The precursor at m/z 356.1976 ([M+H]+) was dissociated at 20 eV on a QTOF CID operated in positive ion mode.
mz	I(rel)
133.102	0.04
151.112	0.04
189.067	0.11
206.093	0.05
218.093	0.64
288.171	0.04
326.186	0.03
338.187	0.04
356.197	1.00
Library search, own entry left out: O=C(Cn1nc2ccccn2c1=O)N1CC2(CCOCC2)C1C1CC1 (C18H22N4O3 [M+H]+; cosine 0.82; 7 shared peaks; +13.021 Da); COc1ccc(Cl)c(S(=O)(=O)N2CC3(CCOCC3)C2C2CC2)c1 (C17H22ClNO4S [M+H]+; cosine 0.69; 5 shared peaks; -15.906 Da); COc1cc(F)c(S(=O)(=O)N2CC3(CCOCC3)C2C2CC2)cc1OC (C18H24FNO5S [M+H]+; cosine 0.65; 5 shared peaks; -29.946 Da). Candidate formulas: C20H25N3O3 (+2.1 ppm), C17H29ClF3NO (+3.8 ppm), C11H30N7O2PS (-4.5 ppm), C18H22FN7 (-4.9 ppm), C15H25F4N3O2 (+5.7 ppm); 42 CHNOPSFCl formulas within 10 ppm. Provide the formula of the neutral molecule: C20H25N3O3. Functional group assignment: amide; pyridine. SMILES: O=C(Nc1cc(C(=O)N2CC3(CCOCC3)C2C2CC2)ccn1)C1CC1. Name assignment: N-(4-{1-cyclopropyl-7-oxa-2-azaspiro[3.5]nonane-2-carbonyl}pyridin-2-yl)cyclopropanecarboxamide.
